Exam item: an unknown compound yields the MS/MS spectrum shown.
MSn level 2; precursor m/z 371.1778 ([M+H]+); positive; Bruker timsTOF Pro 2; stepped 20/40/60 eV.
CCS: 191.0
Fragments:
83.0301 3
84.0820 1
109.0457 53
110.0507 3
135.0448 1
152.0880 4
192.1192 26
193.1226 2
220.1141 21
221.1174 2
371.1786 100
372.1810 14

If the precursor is [M+H]+, then M = 371.1778 - 1.0073 = 370.1705 Da.
73 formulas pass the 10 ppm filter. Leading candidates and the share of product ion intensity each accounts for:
C18H24F2N2O4 +0.3 ppm, 89%
C14H23FN8OS +1.5 ppm, 89%
C11H24F2N8O2S -1.6 ppm, 88%
C21H23FN2O3 +3.4 ppm, 89%
C11H21F3N8O3 +4.5 ppm, 88%
C21H23FN2O3 and C18H24F2N2O4 tie on the fragments. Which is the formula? C21H23FN2O3 (+3.4 ppm, RDBE 11).
Working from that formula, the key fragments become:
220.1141 C13H15FNO+, loss of C8H9NO2
192.1192 C12H15FN+, loss of C9H9NO3
152.0880 C9H11FN+, loss of C12H13NO3
109.0457 C7H6F+, loss of C14H18N2O3; fluorobenzyl
Fragment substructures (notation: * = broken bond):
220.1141 *C(=O)C1CCCN(Cc2cccc(F)c2)C1
192.1192 *C1CCCN(Cc2cccc(F)c2)C1
109.0457 *Cc1cccc(F)c1
Best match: O=C(NC(C(=O)O)c1ccccc1)C1CCCN(Cc2cccc(F)c2)C1 [C21H23FN2O3]
